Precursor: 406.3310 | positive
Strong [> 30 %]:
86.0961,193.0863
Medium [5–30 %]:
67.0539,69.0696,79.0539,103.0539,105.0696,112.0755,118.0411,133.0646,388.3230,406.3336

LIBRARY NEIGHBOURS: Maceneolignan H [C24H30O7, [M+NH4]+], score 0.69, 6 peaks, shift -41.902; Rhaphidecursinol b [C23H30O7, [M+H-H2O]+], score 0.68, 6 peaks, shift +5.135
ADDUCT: [M+H]+
FORMULA: C25H43NO3
FRAGMENTS: 112.0755 C6H10NO+; 86.0961 C5H12N+; 69.0696 C5H9+
SMILES: CCCCCC=CC(CCCCCCCC=CC=CC(=O)N1CCCCC1)OO
INSTRUMENT: Orbitrap ID-X
COLLISION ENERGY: stepped or merged NCE 20/30/60
